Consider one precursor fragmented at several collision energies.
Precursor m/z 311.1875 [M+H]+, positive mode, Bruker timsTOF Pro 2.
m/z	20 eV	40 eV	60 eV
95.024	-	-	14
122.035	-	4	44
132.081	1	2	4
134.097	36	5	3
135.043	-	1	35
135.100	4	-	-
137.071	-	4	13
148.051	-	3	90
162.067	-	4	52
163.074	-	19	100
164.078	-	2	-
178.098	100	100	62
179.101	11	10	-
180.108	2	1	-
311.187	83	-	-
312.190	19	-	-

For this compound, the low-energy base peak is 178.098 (C9H12N3O+) and the high-energy base peak is 163.074 (C8H9N3O+).
{"fragments": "178.098 C9H12N3O+, 163.074 C8H9N3O+, 162.067 C8H8N3O+, 148.051 C7H6N3O+, 135.043 C6H5N3O+, 134.097 C9H12N+, 122.035 C5H4N3O+", "formula": "C18H22N4O", "smiles": "CC(C)(C)c1ncc(NC(=O)N2CCc3ccccc3C2)cn1"}
